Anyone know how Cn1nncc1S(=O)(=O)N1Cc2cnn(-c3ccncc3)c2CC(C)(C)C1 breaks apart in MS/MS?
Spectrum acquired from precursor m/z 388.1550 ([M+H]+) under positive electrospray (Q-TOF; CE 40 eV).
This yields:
abundant (30-100%): m/z 243.161 [C14H19N4+]
less abundant (5-30%): m/z 173.096; 241.146 [C14H17N4+]
low abundance (0-5%): m/z 172.088 [C10H10N3+]; 214.134 [C13H16N3+]
